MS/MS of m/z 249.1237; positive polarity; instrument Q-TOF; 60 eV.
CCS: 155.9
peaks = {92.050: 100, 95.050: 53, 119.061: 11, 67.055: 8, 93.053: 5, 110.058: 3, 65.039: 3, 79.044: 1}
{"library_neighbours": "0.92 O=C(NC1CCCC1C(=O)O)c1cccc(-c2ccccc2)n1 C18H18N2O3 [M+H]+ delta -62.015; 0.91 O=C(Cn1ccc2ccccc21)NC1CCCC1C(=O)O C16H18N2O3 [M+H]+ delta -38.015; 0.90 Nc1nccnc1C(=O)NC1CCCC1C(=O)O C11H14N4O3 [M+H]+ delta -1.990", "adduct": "[M+H]+", "formula": "C13H16N2O3", "fragments": "119.061 C7H7N2+, 110.058 C6H8NO+, 95.050 C6H7O+, 92.050 C6H6N+, 67.055 C5H7+, 65.039 C5H5+", "smiles": "Cc1cccc(C(=O)NC2CCCC2C(=O)O)n1"}
